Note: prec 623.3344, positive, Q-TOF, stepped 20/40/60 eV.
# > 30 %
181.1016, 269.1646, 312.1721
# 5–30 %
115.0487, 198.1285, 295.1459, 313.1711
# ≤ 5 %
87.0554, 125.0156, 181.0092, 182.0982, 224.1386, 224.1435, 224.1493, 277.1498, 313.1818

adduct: [2M+H]+
formula: C18H21N3O2
smiles: Cc1cccc(-c2cccc(CNC(=O)C(C)NC(N)=O)c2)c1
